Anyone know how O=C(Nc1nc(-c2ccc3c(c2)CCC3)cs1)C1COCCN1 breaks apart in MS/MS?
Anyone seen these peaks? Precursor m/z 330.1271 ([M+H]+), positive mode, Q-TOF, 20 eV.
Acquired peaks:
high (above 30% of base peak) at m/z 330.1273 [C17H20N3O2S+] 217.0799 [C12H13N2S+].
mid (5-30%) at m/z 219.0777 86.0602 [C4H8NO+].
